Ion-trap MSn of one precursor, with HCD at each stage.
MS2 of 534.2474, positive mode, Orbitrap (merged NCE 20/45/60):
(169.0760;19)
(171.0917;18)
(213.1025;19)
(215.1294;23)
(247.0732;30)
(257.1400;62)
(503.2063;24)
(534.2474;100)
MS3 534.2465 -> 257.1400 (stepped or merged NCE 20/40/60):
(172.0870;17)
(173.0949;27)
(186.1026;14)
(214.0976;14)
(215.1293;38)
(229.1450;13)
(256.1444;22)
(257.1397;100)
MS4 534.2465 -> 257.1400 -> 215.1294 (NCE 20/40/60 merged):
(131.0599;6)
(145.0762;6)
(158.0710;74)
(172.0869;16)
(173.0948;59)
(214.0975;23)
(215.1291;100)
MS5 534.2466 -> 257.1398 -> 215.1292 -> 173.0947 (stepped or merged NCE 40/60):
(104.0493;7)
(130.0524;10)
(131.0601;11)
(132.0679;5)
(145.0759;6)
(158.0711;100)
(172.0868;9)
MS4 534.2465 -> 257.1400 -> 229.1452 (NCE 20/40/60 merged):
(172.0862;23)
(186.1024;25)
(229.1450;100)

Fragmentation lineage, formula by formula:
C30H31F3N5O+ -(C16H14F3N)-> C14H17N4O+ -(C2H2O)-> C12H15N4+ -(C2H4N)-> C10H11N3+
C30H31F3N5O+ -(C16H14F3N)-> C14H17N4O+ -(CO)-> C13H17N4+
Anyone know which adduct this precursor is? [M+H]+. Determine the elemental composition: C30H30F3N5O. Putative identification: ILK-IN-2. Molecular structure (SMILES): CNC(=O)CCc1cc(-c2ccc(-c3ccc(C(F)(F)F)cc3)cc2)nn1-c1ccc(N2CCNCC2)cc1.
